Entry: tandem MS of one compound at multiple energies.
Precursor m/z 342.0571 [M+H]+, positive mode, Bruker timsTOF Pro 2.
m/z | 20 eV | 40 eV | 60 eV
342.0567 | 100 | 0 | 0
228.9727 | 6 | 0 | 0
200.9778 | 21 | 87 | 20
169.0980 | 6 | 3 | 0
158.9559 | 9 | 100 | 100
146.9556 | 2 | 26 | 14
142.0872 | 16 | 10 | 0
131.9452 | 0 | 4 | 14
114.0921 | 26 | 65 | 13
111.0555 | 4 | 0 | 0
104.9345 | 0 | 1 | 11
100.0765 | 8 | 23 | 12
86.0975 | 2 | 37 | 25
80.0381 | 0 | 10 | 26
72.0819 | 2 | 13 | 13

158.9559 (C4H4BrN2+) becomes the base peak at high energy, while 342.0567 (C12H17BrN5O2+) holds that role at low energy.
Top-ranked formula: C12H16BrN5O2
Proposed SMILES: CC1CN(C)CC(c2nc(Cn3cc(Br)cn3)no2)O1
